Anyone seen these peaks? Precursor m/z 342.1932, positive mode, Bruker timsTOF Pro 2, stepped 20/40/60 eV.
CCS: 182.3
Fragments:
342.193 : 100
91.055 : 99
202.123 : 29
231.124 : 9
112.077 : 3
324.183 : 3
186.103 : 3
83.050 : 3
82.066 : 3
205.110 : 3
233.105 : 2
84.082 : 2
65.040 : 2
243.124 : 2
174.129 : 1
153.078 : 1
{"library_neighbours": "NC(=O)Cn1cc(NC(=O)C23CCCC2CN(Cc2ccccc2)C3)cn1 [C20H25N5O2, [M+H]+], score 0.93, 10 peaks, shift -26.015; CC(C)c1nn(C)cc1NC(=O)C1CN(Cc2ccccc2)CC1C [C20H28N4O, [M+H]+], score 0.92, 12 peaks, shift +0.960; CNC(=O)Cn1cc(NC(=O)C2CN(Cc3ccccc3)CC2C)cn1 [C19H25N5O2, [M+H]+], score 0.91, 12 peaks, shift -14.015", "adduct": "[M+H]+", "formula": "C18H23N5O2", "precursor_ion": "C18H24N5O2+", "fragments": "324.183 C18H22N5O+; 231.124 C12H15N4O+; 202.123 C13H16NO+; 112.077 C6H10NO+; 91.055 C7H7+", "neutral_losses": "H2O (water) to 324.183", "smiles": "CC1CN(Cc2ccccc2)CC1C(=O)Nc1cnn(CC(N)=O)c1"}
